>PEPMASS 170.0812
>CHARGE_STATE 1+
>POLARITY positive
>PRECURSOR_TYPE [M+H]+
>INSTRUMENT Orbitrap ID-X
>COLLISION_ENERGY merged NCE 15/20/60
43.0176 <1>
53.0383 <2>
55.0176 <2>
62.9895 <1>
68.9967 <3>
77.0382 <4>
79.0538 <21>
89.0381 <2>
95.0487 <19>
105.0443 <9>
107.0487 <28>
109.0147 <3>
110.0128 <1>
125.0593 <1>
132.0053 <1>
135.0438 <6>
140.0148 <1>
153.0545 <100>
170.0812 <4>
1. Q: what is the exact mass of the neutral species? 169.0739
2. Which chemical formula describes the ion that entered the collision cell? C8H12NO3+
3. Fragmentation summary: 153.0545 C8H9O3+; 135.0438 C8H7O2+; 107.0487 C7H7O+; 95.0487 C6H7O+; 79.0538 C6H7+; 77.0382 C6H5+
4. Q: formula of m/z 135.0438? C8H7O2+
5. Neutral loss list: H3N (ammonia) to 153.0545
6. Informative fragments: 107.0487 = hydroxybenzyl, 77.0382 = phenyl
7. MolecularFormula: C8H11NO3
8. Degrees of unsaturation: 4
9. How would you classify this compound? Benzenoids > Phenols
10. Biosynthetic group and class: Alkaloids / Tyrosine alkaloids / Phenylethylamines
11. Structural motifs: phenol, primary amine, benzene ring
12. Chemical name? 5-Hydroxydopamine
13. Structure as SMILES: NCCc1cc(O)c(O)c(O)c1
